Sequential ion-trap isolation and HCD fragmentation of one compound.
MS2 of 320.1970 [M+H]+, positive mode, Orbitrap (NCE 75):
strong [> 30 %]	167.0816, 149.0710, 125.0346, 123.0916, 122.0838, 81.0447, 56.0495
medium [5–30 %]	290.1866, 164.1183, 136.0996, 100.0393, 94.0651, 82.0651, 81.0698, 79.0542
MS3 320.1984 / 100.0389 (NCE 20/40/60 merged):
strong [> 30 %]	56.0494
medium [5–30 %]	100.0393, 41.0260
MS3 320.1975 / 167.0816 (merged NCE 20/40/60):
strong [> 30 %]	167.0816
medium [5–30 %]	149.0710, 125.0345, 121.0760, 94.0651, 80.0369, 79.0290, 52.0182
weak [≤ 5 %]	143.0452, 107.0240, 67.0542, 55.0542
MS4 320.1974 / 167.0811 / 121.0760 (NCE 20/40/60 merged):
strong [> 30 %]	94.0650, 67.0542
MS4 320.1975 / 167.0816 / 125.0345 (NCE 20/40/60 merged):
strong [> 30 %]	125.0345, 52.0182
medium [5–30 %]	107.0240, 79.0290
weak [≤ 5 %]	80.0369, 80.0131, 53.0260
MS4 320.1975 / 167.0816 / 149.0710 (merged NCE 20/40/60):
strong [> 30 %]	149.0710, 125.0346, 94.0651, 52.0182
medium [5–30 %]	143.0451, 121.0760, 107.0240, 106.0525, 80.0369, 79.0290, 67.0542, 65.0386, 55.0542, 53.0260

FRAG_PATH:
C17H26N3O3+, minus C13H20N2O gives C4H6NO2+
FORMULA: C17H25N3O3
SMILES: O=C(c1cnc2n1CCCC2)N1CCOC2(CCOCC2)CC1
